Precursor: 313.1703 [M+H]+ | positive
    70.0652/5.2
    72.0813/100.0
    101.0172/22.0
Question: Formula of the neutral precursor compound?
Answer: C14H24N4O2S
Question: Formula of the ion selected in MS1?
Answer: C14H25N4O2S+
Question: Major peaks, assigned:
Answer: 101.0172 C3H5N2S+, 72.0813 C4H10N+, 70.0652 C4H8N+
Question: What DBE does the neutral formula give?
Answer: 5
Question: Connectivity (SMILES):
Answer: CC(C)CC(NC(=O)C(C)N(C)C)C(=O)Nc1nccs1
Question: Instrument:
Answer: Bruker timsTOF Pro 2
Question: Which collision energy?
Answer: 60 eV
